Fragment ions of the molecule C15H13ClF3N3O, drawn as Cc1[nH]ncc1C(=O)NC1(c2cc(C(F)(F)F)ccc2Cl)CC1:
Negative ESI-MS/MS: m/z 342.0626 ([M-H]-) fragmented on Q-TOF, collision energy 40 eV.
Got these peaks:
81.0462/16 C4H5N2- | 106.0412/100 C5H4N3- | 179.0321/4 | 194.0178/11 C10H6ClFN- | 199.0378/3
